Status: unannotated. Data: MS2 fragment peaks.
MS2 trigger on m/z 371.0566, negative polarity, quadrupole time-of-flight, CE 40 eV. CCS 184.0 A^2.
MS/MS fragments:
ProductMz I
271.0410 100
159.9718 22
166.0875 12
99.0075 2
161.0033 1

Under [M-H]-, neutral M equals 371.0566 + 1.0073 = 372.0639 Da.
Q: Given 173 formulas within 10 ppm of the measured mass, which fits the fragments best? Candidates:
C11H17FN2O9S 0.0 ppm, 100%
C13H14F2N6OS2 +0.1 ppm, 100%
C15H12N6O4S -0.5 ppm, 100%
C16H18Cl2N2O4 -1.3 ppm, 100%
No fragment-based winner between C16H18Cl2N2O4 and C15H12N6O4S; C16H18Cl2N2O4 is assigned (-1.3 ppm, RDBE 8).
Going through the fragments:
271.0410 C12H13Cl2N2O-, loss of C4H4O3
166.0875 C9H12NO2-, loss of C7H5Cl2NO2
159.9718 C6H4Cl2N-, loss of C10H13NO4
Identified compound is 4-{2-[(2,5-dichlorophenyl)carbamoyl]piperidin-1-yl}-4-oxobutanoic acid; C16H18Cl2N2O4; O=C(O)CCC(=O)N1CCCCC1C(=O)Nc1cc(Cl)ccc1Cl
